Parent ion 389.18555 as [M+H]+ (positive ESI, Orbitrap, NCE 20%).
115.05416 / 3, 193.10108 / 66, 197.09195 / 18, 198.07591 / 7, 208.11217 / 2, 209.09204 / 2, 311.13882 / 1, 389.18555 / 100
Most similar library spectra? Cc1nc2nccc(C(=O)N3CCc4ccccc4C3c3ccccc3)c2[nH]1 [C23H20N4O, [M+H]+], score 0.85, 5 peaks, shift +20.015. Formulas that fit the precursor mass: C15H34FN2O2PS2 (-0.2 ppm), C24H24N2O3 (-1.1 ppm), C14H30F2N4O2S2 (+1.2 ppm), C11H23F3N8O4 (-3.0 ppm); 47 CHNOPSFCl formulas within 5 ppm. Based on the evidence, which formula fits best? C24H24N2O3. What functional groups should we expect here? amide, benzene ring. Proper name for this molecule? 2-[2-(oxan-4-yl)-1,3-oxazole-4-carbonyl]-4-phenyl-1,2,3,4-tetrahydroisoquinoline. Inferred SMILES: O=C(c1coc(C2CCOCC2)n1)N1Cc2ccccc2C(c2ccccc2)C1.
